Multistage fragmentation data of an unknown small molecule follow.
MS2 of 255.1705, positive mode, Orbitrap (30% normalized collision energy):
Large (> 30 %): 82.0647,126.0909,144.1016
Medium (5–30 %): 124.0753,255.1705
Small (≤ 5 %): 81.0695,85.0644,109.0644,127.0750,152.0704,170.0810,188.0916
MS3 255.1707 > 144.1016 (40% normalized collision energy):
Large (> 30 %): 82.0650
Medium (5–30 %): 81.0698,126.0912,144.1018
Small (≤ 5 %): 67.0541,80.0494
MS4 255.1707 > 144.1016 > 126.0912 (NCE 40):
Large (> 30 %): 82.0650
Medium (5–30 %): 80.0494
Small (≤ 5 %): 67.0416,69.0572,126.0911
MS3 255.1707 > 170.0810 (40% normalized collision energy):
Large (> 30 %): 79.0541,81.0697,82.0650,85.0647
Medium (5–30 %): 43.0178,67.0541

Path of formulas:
C13H23N2O3+ -(C6H9NO)-> C7H14NO2+ -(H2O)-> C7H12NO+
C13H23N2O3+ -(C5H11N)-> C8H12NO3+
{"adduct": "[M+H]+", "formula": "C13H22N2O3", "smiles": "O=C(O)CCC1CCN(C(=O)NC2CCCC2)C1"}
